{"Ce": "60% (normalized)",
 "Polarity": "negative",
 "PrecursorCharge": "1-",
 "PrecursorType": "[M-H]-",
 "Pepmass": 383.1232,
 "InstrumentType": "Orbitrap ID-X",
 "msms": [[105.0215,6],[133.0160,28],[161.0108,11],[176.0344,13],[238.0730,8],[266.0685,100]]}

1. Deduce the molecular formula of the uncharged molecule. C20H20N2O6
2. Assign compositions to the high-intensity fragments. 176.0344 C9H6NO3-
3. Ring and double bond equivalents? 12
4. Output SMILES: COc1cc2cc(C(=O)NC(C(=O)O)c3ccccc3)[nH]c2c(OC)c1OC
